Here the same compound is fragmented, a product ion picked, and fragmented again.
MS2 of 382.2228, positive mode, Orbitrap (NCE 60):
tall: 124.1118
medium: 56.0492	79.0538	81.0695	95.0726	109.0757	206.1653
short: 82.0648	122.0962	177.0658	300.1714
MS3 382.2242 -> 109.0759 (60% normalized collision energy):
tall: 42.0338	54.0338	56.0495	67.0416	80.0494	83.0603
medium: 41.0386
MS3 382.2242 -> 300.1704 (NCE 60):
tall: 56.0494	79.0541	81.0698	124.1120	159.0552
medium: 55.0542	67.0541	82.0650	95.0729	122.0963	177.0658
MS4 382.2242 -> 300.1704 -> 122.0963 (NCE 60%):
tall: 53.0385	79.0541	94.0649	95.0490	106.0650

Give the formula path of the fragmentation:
C21H28N5O2+ -(C15H19N3O2)-> C6H9N2+
C21H28N5O2+ -(C4H6N2)-> C17H22N3O2+ -(C9H10N2O2)-> C8H12N+
Note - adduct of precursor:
[M+H]+
Deduce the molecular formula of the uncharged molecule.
C21H27N5O2
Enter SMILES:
c1cc2c(=O)n(CC3CCN(CCn4cc(C)cn4)CC3)cnc2cc1OC
